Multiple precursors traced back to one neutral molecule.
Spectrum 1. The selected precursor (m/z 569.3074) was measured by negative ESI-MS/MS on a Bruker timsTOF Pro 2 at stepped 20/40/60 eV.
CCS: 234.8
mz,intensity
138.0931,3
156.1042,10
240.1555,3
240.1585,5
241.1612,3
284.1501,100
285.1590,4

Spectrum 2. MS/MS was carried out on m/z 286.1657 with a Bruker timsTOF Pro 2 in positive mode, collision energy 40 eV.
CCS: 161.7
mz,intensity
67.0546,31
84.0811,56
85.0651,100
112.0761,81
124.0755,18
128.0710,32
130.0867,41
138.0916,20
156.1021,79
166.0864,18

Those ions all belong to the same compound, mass 285.1573 from 569.3074 as [2M-H]-, 285.1584 from 286.1657 as [M+H]+.
formula	C14H23NO5
fragments	from the [M+H]+ precursor, 156.1021 C8H14NO2+, 130.0867 C6H12NO2+, 112.0761 C6H10NO+, 85.0651 C5H9O+, 84.0811 C5H10N+
name	1-{2-[(oxolan-2-yl)methoxy]propanoyl}piperidine-3-carboxylic acid
smiles	CC(OCC1CCCO1)C(=O)N1CCCC(C(=O)O)C1
